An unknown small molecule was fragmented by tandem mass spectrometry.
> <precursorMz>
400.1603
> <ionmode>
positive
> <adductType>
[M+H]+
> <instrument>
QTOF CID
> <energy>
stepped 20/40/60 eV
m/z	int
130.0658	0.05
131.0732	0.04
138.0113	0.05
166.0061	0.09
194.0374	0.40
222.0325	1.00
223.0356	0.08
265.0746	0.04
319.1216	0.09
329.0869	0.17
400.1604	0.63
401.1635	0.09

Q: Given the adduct [M+H]+, what is the neutral mass? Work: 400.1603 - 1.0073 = 399.1530 Da.
Of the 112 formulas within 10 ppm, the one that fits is C19H24ClF2N3O2 (+1.3 ppm, RDBE 8).
Working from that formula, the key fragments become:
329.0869 C15H16ClF2N2O2+, loss of C4H9N
319.1216 C17H20ClN2O2+, loss of C2H5F2N
265.0746 C13H14ClN2O2+, loss of C6H11F2N
222.0325 C11H9ClNO2+, loss of C8H16F2N2
131.0732 C9H9N+, loss of C10H16ClF2N2O2
Annotation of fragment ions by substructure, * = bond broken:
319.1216 *CCN(CC(*)CC)C(=O)c1cc(N2CCCC2=O)ccc1Cl
222.0325 *C(=O)c1cc(N2CCCC2=O)ccc1Cl
Formula C19H24ClF2N3O2 - structure CCC1CN(C(=O)c2cc(N3CCCC3=O)ccc2Cl)CCN1CC(F)F.
